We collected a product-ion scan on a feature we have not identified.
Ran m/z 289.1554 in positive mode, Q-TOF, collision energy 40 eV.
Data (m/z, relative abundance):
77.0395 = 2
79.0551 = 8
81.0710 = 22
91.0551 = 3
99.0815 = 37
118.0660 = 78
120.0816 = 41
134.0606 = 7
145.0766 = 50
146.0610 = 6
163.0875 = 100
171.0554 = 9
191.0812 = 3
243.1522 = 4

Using [M+H]+, the arithmetic 289.1554 - 1.0073 gives 288.1481 Da for M.
Neutral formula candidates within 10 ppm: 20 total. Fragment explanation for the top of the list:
C7H22FN6O3P +2.2 ppm, 87%
C16H20N2O3 +2.5 ppm, 100%
C10H21N6O2P +6.1 ppm, 84%
Best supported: C16H20N2O3, mass error +2.5 ppm, RDBE 8.
Taking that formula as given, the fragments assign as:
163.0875 C9H11N2O+, loss of C7H10O2
145.0766 C9H9N2+, loss of C7H12O3
120.0816 C8H10N+, loss of C8H11NO3
118.0660 C8H8N+, loss of C8H13NO3
99.0815 C6H11O+, loss of C10H10N2O2
These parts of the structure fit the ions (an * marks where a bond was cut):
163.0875 *N1CCNC(=O)c2ccccc21
99.0815 *C1CC(C)CCO1
Solution: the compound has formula C16H20N2O3 and SMILES O1CCC(C)CC1C(=O)N1CCNC(=O)c2ccccc21.
